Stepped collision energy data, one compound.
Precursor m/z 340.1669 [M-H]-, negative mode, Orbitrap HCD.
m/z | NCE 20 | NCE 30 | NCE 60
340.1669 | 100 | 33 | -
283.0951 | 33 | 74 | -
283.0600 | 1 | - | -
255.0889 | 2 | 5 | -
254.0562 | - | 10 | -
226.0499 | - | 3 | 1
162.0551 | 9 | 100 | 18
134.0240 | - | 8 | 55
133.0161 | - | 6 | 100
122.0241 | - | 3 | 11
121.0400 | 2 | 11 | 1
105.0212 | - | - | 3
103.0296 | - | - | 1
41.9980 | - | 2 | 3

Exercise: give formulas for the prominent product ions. 283.0951 C15H13N3O3-, 254.0562 C13H8N3O3-, 162.0551 C9H8NO2-, 121.0400 C6H5N2O-
Neutral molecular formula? C19H23N3O3
SMILES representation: CCCCOc1ccc(C=NNC(=O)c2cccnc2)cc1OCC
